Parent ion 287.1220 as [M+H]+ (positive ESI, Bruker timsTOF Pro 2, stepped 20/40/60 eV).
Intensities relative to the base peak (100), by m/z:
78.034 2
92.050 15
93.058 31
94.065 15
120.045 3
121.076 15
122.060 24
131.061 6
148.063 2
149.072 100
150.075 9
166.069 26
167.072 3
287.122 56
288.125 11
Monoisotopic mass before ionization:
286.1140
Give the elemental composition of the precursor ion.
C16H19N2OS+
Assign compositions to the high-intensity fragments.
166.069 C9H12NS+, 149.072 C8H9N2O+, 122.060 C7H8NO+, 94.065 C6H8N+, 93.058 C6H7N+
What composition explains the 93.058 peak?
C6H7N+
Which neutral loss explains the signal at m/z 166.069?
C7H7NO
Molecular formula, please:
C16H18N2OS
Unsaturation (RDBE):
9
Q: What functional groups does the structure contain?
amide, pyridine, thiophene
Any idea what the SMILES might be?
C(C)C1c2ccsc2CCN1C(=O)c1ccc(C)nc1
